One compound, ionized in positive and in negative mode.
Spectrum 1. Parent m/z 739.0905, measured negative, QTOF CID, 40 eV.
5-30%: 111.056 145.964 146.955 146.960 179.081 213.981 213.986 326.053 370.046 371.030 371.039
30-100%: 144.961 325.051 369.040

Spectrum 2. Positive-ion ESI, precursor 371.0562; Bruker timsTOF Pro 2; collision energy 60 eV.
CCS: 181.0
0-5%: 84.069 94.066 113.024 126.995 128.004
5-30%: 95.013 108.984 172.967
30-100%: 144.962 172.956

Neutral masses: 370.0489 from 739.0905 as [2M-H]-, 370.0489 from 371.0562 as [M+H]+.
Which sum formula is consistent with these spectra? C16H16Cl2N2O4. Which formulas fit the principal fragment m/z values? from the [2M-H]- precursor, 179.081 C9H11N2O2-, 144.961 C6H3Cl2-, 111.056 C5H7N2O-. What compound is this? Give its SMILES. O=C(c1cccc(Cl)c1Cl)N1CCN(C(=O)C2(C(=O)O)CC2)CC1.
